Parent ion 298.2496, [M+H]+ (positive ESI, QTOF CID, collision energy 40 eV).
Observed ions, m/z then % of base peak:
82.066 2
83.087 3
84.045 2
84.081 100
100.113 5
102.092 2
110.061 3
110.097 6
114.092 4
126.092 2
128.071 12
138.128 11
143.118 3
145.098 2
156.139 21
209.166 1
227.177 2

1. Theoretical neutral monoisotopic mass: 297.2416
2. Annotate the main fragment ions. 156.139 C9H18NO+; 138.128 C9H16N+; 128.071 C6H10NO2+; 114.092 C6H12NO+; 110.097 C7H12N+; 110.061 C6H8NO+; 100.113 C6H14N+; 84.081 C5H10N+
3. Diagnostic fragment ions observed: 84.081 = tetrahydropyridinium (piperidine type)
4. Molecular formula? C16H31N3O2
5. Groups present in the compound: primary amine, urea, piperidine
6. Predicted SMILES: C1(OC2CCC2)CCCN(C(=O)NCC(N)(CC)CC)C1
